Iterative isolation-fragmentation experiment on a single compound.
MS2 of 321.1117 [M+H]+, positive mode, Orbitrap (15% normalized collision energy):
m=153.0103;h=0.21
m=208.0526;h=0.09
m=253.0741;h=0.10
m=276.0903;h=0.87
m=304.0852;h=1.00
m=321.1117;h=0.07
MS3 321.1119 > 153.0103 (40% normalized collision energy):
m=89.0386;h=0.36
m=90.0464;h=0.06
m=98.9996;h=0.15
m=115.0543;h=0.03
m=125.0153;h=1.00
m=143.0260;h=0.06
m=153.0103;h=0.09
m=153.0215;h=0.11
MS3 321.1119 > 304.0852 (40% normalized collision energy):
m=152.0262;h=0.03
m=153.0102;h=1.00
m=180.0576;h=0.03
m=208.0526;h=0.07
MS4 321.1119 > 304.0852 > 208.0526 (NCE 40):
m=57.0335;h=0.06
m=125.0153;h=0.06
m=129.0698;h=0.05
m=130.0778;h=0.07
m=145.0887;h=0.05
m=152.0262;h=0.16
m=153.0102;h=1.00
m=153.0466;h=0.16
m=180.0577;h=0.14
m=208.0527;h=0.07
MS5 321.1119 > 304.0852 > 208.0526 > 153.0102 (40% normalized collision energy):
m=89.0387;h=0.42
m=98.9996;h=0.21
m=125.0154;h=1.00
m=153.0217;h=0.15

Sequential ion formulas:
C15H18ClN4O2+ -(C7H12N4O)-> C8H6ClO+
C15H18ClN4O2+ -(H3N)-> C15H15ClN3O2+ -(C4H4N2O)-> C11H11ClNO+ -(C3H5N)-> C8H6ClO+
- Give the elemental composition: C15H17ClN4O2
- Annotation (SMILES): Cc1cc(C(=O)NC(C)(Cn2cccn2)C(N)=O)ccc1Cl
